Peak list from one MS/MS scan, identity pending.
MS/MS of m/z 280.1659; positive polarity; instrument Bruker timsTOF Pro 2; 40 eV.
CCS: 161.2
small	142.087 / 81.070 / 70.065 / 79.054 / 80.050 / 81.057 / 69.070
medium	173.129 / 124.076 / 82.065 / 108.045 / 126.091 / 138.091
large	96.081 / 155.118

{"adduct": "[M+H]+", "neutral_mass": "279.1583", "precursor_ion": "C14H22N3O3+", "formula": "C14H21N3O3", "groups": "amide, alcohol, piperidine", "smiles": "C(C(=O)NC)C1(O)CCCN(C(=O)c2[nH]ccc2C)C1"}
